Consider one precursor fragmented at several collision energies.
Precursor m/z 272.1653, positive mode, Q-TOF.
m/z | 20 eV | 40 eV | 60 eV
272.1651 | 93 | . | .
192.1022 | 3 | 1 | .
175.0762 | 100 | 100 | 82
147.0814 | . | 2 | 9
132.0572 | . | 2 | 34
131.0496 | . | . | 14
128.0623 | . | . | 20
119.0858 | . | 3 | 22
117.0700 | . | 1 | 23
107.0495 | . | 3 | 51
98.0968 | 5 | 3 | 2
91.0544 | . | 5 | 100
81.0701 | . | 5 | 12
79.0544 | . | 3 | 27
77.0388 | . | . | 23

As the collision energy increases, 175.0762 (C11H11O2+) gives way to 91.0544 (C7H7+) as the dominant ion.
adduct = [M+H]+
fragments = 175.0762 C11H11O2+, 132.0572 C9H8O+, 131.0496 C9H7O+, 128.0623 C10H8+, 119.0858 C9H11+, 117.0700 C9H9+, 107.0495 C7H7O+, 91.0544 C7H7+
formula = C17H21NO2
smiles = O=C(NCC1C2CCC21)c1cc2c(cc1O)CCCC2
